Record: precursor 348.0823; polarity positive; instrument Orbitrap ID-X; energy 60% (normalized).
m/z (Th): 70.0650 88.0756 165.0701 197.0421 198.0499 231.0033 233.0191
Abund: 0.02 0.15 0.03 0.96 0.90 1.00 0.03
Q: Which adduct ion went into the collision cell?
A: [M+H]+
Q: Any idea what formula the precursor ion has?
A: C18H19ClNO2S+
Q: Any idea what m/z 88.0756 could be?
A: C4H10NO+
Q: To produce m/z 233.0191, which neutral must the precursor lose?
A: C5H9NO2
Q: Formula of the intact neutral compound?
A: C18H18ClNO2S
Q: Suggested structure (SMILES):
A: S(c1ccccc1)c1ccc(Cl)cc1CC(=O)N1CCOCC1
